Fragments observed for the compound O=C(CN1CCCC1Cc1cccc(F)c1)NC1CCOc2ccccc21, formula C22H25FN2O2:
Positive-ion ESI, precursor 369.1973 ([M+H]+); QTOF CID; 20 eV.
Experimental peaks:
133.0651	77	C9H9O+
192.1187	19	C12H15FN+
237.1400	37	C13H18FN2O+
369.1978	100	C22H26FN2O2+
